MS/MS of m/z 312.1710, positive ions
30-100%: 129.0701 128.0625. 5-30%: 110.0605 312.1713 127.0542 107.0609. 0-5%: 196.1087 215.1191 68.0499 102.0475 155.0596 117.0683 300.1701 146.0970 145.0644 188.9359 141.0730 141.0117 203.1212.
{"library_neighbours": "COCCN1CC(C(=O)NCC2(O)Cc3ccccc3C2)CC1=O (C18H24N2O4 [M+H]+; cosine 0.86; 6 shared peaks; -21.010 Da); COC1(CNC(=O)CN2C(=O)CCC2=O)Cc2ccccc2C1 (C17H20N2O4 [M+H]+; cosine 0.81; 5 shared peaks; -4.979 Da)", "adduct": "[M+H]+", "formula": "C18H21N3O2", "fragments": "129.0701 C10H9+; 128.0625 C10H8+; 110.0605 C6H8NO+", "smiles": "c12ccccc1CC1C(NC(=O)N(C)Cc3c(C)noc3C)C21", "instrument": "Bruker timsTOF Pro 2", "collision_energy": "20/40/60 eV combined", "ccs": "163.4"}
